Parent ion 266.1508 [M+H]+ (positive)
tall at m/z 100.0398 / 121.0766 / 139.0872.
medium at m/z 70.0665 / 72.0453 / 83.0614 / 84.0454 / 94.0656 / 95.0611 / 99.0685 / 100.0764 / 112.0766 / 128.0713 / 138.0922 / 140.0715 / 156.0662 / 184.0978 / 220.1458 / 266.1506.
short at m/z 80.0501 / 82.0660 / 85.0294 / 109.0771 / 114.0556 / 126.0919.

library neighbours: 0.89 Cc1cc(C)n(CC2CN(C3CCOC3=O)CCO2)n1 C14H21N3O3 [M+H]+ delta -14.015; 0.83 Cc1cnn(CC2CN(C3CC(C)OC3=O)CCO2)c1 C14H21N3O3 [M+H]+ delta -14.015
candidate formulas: C13H19N3O3 (+3.3 ppm), C12H24ClNO3 (-3.6 ppm), C13H22ClF2N (+10.0 ppm); 11 CHNOPSFCl formulas within 10 ppm
formula: C13H19N3O3
fragments: 139.0872 C7H11N2O+; 128.0713 C6H10NO2+; 121.0766 C7H9N2+; 100.0398 C4H6NO2+; 99.0685 C5H9NO+
diagnostic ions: 100.0764 = methylene-morpholinium
name: 3-{2-[(4-methyl-1H-pyrazol-1-yl)methyl]morpholin-4-yl}oxolan-2-one
smiles: Cc1cnn(CC2CN(C3CCOC3=O)CCO2)c1
instrument: Bruker timsTOF Pro 2
collision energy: 40 eV
ccs: 154.7
